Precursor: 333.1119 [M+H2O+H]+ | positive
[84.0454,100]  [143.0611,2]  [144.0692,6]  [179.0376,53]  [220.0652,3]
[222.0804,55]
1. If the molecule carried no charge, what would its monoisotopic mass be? 314.0936
2. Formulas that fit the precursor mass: C13H18N2O5S (+1.3 ppm), C10H16F2N2O7 (+4.8 ppm), C11H15ClF4N4 (+6.1 ppm); 63 CHNOPSFCl formulas within 10 ppm
3. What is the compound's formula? C13H18N2O5S
4. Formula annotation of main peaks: 84.0454 C4H6NO+
5. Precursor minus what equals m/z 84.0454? C9H15NO5S
6. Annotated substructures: lactam; methoxy; sulfonamide; benzene ring
7. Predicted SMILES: C1N(CCOC)C(=O)CN1S(=O)(=O)c1ccc(OC)cc1
8. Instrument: Bruker timsTOF Pro 2
9. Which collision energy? 40 eV
10. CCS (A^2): 186.1
